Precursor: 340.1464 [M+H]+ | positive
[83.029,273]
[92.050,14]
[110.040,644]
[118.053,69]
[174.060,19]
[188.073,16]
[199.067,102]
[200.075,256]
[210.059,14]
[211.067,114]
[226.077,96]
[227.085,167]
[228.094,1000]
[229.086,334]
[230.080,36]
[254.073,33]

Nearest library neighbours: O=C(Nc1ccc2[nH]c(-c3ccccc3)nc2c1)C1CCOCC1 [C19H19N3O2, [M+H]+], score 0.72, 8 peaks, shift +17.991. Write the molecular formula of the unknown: C19H18FN3O2. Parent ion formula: C19H19FN3O2+. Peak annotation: 228.094 C13H11FN3+, 226.077 C13H9FN3+, 211.067 C13H8FN2+. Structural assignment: O=C(Nc1ccc(-c2nc3cc(F)ccc3[nH]2)cc1)C1CCOCC1. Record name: N-[4-(5-fluoro-1H-1,3-benzodiazol-2-yl)phenyl]oxane-4-carboxamide. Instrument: Bruker timsTOF Pro 2. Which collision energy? 60 eV. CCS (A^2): 191.5.
